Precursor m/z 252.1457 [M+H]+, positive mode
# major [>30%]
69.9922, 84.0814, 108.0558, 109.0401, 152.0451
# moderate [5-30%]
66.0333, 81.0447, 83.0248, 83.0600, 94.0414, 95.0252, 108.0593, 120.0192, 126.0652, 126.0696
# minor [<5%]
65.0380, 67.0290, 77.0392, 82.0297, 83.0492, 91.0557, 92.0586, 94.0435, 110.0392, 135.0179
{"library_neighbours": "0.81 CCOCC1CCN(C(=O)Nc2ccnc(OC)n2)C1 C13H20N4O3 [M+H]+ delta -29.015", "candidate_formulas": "C11H17N5O2 (+0.8 ppm), C8H18FN5O3 (-3.8 ppm), C6H18ClN9 (+4.2 ppm), C9H22N3O3P (-5.8 ppm), C10H21NO6 (+6.1 ppm); 7 CHNOPSFCl formulas within 10 ppm", "formula": "C11H17N5O2", "fragments": "109.0401 C5H5N2O+, 95.0252 C4H3N2O+, 84.0814 C5H10N+", "smiles": "COc1nccc(NC(=O)NC2CCCNC2)n1", "instrument": "Bruker timsTOF Pro 2", "collision_energy": "60 eV", "ccs": "159.9"}
